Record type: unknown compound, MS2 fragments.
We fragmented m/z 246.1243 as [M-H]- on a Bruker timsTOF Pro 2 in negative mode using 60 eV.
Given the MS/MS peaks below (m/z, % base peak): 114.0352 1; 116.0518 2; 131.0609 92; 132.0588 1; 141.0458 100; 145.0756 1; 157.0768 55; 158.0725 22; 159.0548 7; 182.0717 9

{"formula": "C13H17N3O2", "name": "2-methyl-2-[(8-methylquinazolin-4-yl)amino]propane-1,3-diol", "smiles": "c1ccc(C)c2ncnc(NC(C)(CO)CO)c12"}
